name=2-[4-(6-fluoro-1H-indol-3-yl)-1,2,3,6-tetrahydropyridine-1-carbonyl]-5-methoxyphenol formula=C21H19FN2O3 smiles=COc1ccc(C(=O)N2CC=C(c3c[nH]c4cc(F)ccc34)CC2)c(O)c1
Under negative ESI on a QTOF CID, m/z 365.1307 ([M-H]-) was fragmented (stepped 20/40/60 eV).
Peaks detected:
Strong [above 30% of base peak]: 186.0725 166.0511 | Medium [5-30%]: 171.0486 158.0407 151.0271 148.0401 133.0165 | Weak [below 5%]: 365.1295 184.0565 121.0290 108.0213
Collision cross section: 208.9
